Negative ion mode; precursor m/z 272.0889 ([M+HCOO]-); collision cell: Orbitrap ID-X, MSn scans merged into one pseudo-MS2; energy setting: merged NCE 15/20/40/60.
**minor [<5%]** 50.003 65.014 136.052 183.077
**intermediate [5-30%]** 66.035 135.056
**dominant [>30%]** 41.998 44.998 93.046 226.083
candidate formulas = C9H13N3O4 (+0.4 ppm), C7H15F2N3OS (+1.4 ppm), C9H19ClFNS (-1.7 ppm); 4 CHNOPSFCl formulas within 5 ppm
formula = C9H13N3O4
fragments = 226.083 C9H12N3O4-; 136.052 C6H6N3O-; 135.056 C7H7N2O-; 93.046 C5H5N2-; 41.998 CNO-
diagnostic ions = 41.998 = cyanate
rdbe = 5
class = Pyrimidine nucleosides / Pyrimidine 2-deoxyribonucleosides
smiles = Nc1ccn(C2CC(O)C(CO)O2)c(=O)n1
